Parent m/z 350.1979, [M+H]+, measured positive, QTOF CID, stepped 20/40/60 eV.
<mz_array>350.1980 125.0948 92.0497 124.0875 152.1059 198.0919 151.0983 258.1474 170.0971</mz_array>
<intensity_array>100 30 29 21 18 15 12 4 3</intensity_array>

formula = C20H23N5O
groups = tertiary amine, benzene ring, pyridine
smiles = CCc1nnc2n1CCN(Cc1ccc(OCc3ccccn3)cc1)C2
